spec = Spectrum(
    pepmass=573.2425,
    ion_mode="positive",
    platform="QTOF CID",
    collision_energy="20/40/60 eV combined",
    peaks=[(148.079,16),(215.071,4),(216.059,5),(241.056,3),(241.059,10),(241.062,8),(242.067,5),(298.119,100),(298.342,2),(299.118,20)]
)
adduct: [2M+Na]+
neutral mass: 275.1270
precursor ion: C28H34N6NaO6+
fragments: 241.059 C11H10N2NaO3+
formula: C14H17N3O3
rdbe: 8
groups: amide; imide; aniline nitrogen; urea; benzene ring
smiles: c1cccc2c1OCCN2CC(=O)NC(=O)NCC=C
name: 1-[2-(3,4-dihydro-2H-1,4-benzoxazin-4-yl)acetyl]-3-(prop-2-en-1-yl)urea
